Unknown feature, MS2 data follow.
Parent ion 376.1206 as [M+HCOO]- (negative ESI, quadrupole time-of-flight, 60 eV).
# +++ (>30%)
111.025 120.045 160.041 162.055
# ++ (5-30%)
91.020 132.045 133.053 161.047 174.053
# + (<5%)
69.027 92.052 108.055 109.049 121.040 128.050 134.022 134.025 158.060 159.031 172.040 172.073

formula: C18H18FNO4
smiles: O=C1CCc2ccc(OCC(O)COc3ccc(F)cc3)cc2N1
